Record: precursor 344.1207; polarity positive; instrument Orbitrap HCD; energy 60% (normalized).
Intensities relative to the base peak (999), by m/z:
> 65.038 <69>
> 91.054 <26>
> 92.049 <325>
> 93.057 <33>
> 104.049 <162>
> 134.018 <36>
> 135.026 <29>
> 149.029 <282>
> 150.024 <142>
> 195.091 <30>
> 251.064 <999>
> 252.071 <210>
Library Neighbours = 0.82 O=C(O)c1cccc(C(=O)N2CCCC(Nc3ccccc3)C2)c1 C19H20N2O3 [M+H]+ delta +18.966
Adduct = [M+H]+
Neutral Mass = 343.1143
Candidate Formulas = C12H23ClFN3O3S (+0.5 ppm), C11H23FN3O4PS (+1.0 ppm), C21H17N3S (-2.6 ppm), C10H22N3O8P (-3.0 ppm), C16H20F2NO3P (-4.3 ppm); 38 CHNOPSFCl formulas within 5 ppm
Formula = C21H17N3S
Smiles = c1ccc(N=c2scc(-c3ccccc3)n2Cc2cccnc2)cc1
